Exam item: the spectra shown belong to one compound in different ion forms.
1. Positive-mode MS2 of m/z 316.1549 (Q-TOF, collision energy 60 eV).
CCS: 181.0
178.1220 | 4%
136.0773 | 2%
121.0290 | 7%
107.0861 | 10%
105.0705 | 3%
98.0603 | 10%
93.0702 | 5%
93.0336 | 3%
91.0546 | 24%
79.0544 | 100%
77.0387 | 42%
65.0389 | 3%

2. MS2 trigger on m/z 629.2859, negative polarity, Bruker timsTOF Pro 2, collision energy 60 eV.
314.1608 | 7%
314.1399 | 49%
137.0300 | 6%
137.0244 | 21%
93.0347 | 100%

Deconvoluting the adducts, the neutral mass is 315.1476 from 316.1549 as [M+H]+; 315.1466 from 629.2859 as [2M-H]-.
Q: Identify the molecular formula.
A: C18H21NO4
Q: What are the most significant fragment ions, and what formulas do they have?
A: from the [M+H]+ precursor, 107.0861 C8H11+; 98.0603 C5H8NO+; 91.0546 C7H7+; 79.0544 C6H7+; 77.0387 C6H5+
Q: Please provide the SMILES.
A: O=C(O)c1ccc(OCCNC(=O)C2CC3CC2C2CC32)cc1
